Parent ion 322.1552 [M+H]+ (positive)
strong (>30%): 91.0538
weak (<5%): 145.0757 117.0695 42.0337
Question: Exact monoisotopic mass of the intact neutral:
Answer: 321.1477
Question: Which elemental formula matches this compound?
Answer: C19H19N3O2
Question: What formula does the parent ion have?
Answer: C19H20N3O2+
Question: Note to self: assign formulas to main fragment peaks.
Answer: 145.0757 C9H9N2+, 91.0538 C7H7+, 42.0337 C2H4N+
Question: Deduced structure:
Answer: O=C(COCc1ccccc1)N1CC(n2cnc3ccccc32)C1
Question: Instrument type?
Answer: Orbitrap ID-X
Question: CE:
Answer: 45% (normalized)
